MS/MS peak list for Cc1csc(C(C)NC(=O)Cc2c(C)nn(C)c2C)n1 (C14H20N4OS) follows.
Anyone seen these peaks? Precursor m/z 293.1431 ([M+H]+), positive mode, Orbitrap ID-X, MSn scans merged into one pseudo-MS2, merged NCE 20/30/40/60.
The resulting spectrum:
Large, 30-100%	44.979, 56.049 [C3H6N+], 123.092 [C7H11N2+], 126.037 [C6H8NS+], 151.087 [C8H11N2O+], 168.113 [C8H14N3O+]
Medium, 5-30%	73.011, 149.071 [C8H9N2O+]
